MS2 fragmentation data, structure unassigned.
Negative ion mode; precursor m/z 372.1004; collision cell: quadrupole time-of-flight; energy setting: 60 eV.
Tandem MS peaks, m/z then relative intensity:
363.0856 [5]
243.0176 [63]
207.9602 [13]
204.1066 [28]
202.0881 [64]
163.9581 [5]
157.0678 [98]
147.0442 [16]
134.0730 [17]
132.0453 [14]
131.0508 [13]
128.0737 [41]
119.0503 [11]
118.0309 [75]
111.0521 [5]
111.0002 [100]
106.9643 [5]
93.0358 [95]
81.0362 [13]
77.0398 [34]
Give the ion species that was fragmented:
[M-H]-
Mass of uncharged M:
373.1081
The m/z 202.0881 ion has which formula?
C12H12NO2-
The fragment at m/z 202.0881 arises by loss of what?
C8H7ClO2
What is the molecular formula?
C20H20ClNO4
Structure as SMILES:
O=C(O)C1CCN(C(=O)c2ccccc2OCc2ccc(Cl)cc2)CC1
